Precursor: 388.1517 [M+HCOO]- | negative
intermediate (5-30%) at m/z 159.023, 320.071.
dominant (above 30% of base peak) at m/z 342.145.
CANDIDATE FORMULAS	C18H21N3O4 (+0.8 ppm), C11H21N9O2S (-1.2 ppm), C11H27ClN5O3P (-1.5 ppm), C17H26ClNO4 (-4.5 ppm); 25 CHNOPSFCl formulas within 5 ppm
FORMULA	C18H21N3O4
PRECURSOR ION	C19H22N3O6-
INSTRUMENT	Orbitrap ID-X
COLLISION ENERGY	NCE 15%
